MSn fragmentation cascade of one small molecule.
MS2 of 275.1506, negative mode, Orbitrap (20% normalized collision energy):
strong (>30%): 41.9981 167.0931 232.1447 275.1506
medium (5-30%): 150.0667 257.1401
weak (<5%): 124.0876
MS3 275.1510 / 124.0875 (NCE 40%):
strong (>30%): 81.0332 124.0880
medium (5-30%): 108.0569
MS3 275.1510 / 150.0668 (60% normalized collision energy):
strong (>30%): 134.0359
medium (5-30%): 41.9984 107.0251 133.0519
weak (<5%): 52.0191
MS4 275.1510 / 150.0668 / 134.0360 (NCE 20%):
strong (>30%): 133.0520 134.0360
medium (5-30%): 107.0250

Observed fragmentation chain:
C14H19N4O2-, minus C8H9NO2 gives C6H10N3-
C14H19N4O2-, minus C7H11NO gives C7H8N3O-, minus CH4 gives C6H4N3O-
1. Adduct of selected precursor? [M-H]-
2. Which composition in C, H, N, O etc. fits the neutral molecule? C14H20N4O2
3. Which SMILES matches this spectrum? CC#CCCCC(=O)Nc1c(C(N)=O)n[nH]c1C(C)C
